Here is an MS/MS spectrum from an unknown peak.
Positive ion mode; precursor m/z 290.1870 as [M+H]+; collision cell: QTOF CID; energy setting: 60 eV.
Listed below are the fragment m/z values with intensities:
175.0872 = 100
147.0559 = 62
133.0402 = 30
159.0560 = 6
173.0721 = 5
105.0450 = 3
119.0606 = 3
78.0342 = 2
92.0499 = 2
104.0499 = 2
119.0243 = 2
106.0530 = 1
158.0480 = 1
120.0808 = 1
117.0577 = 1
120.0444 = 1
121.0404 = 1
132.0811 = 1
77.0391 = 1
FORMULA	C16H23N3O2
SMILES	O(CC)C1CCN(C(=O)Nc2cnc3c(c2)CCCC3)C1
